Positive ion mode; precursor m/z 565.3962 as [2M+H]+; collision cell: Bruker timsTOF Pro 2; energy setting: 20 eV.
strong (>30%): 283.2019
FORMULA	C15H26N2O3
